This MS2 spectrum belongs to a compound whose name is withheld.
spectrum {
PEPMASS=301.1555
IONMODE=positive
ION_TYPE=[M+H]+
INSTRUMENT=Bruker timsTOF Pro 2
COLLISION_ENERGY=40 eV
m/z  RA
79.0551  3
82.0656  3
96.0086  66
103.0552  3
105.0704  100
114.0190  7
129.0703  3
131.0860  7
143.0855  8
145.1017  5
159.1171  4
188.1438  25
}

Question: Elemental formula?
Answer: C17H20N2O3
Question: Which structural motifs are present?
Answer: carboxylic acid, tertiary amine, benzene ring, piperidine
Question: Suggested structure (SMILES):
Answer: Cc1ccc(C2CCCCN2Cc2nc(C(=O)O)co2)cc1
